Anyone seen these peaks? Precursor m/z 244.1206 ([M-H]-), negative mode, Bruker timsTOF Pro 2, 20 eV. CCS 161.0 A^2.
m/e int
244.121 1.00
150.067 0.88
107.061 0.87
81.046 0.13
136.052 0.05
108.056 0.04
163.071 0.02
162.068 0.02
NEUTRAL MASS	245.1277
PRECURSOR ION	C12H14N5O-
FRAGMENTS	150.067 C7H8N3O-; 136.052 C6H6N3O-; 108.056 C5H6N3-; 107.061 C6H7N2-; 81.046 C4H5N2-
FORMULA	C12H15N5O
RDBE	8
GROUPS	amide, pyrazole, pyrimidine
SMILES	Cc1ncc(C(=O)NCc2c[nH]nc2C)c(C)n1
